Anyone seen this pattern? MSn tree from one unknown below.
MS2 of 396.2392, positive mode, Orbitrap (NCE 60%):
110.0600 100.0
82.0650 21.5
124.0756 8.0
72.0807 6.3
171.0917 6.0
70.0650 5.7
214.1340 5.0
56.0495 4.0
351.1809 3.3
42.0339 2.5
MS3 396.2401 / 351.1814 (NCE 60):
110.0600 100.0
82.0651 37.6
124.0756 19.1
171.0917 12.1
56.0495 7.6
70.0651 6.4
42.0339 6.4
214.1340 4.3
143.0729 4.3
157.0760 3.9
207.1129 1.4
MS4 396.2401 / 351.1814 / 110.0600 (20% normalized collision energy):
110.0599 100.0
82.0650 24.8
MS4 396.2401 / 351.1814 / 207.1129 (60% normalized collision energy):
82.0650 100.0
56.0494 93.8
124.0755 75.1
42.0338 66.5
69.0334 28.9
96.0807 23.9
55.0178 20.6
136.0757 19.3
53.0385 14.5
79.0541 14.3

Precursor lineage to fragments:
C22H30N5O2+, minus C2H7N gives C20H23N4O2+, minus C14H15N3O gives C6H8NO+
C22H30N5O2+, minus C2H7N gives C20H23N4O2+, minus C9H8N2 gives C11H15N2O2+
So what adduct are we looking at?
[M+H]+
So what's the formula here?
C22H29N5O2
In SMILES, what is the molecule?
CN(C)CCN1CC(C(=O)N2CCN(c3ccnc4ccccc34)CC2)CC1=O
